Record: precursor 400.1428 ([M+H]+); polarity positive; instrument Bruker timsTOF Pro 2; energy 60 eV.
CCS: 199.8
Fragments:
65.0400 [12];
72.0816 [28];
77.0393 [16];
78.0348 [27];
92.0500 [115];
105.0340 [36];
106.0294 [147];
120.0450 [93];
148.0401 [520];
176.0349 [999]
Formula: C21H22ClN3O3
What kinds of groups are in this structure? amide; lactam; tertiary amine; benzene ring; pyrrolidine; aryl chloride
Structure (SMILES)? O=C1COc2cc(C(=O)NCC(c3cccc(Cl)c3)N3CCCC3)ccc2N1
